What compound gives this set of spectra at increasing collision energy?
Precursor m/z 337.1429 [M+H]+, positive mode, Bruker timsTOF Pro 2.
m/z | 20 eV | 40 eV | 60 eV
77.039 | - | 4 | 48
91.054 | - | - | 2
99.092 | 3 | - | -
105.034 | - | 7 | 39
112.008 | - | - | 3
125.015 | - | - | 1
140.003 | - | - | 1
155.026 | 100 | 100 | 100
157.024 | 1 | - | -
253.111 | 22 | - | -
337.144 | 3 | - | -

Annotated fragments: 253.111 C13H18ClN2O+, 155.026 C8H8ClO+, 105.034 C7H5O+, 77.039 C6H5+. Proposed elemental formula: C16H21ClN4O2. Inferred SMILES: c1(CN2CCN(C)C(c3nc(C)no3)C2)ccc(OC)c(Cl)c1. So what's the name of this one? 4-[(3-chloro-4-methoxyphenyl)methyl]-1-methyl-2-(3-methyl-1,2,4-oxadiazol-5-yl)piperazine.
